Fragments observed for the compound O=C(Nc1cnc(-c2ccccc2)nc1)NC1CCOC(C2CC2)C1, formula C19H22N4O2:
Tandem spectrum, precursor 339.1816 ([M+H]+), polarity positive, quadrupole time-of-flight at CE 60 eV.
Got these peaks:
198.067 100
145.076 49
172.088 24
104.050 21
120.020 13
116.050 12
93.009 11
171.056 10
143.061 9
170.072 8
128.050 7
118.066 6
